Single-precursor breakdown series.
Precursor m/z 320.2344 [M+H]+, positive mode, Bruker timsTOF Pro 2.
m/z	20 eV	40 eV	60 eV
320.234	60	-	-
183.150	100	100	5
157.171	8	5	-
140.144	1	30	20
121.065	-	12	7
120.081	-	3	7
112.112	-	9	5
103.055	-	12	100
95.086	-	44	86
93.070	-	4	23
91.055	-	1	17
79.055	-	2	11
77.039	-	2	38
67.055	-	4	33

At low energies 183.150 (C10H19N2O+) dominates the spectrum; 103.055 (C8H7+) does so at high energies.
1. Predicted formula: C18H29N3O2
2. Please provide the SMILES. CN(C)CC1(CNC(=O)NC(CO)c2ccccc2)CCCC1
